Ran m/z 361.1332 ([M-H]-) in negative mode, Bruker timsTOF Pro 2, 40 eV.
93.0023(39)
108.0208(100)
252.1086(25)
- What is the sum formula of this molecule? C17H22N4O3S
- Identify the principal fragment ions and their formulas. 252.1086 C13H18NO2S-, 108.0208 C4H2N3O-, 93.0023 C2H5O2S-
- What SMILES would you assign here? CCS(=O)(=O)N1CCC(C(=O)Nc2cn[nH]c2)(c2ccccc2)CC1
